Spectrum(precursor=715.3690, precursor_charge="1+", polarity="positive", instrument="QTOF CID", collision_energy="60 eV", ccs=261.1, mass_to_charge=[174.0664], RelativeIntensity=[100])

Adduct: [2M+H]+. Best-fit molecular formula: C18H23N5O3. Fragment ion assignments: 174.0664 C9H8N3O+. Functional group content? amide, lactam, pyrazole, pyrimidine. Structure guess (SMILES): Cc1cc2ncc(C(=O)NC3CCC(=O)NC3C3CCCO3)c(C)n2n1.
